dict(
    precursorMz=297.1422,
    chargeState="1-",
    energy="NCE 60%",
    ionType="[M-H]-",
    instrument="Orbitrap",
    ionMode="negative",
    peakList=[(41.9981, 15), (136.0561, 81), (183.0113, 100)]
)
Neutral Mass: 298.1493
Candidate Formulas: C15H20F2N2O2 (+0.6 ppm), C10H26N4O2S2 (-0.8 ppm), C8H20F2N8S (-1.7 ppm); 15 CHNOPSFCl formulas within 5 ppm
Formula: C15H20F2N2O2
Rdbe: 6
Smiles: CC1(C)OCCC1NC(=O)NCc1ccc(C(F)F)cc1
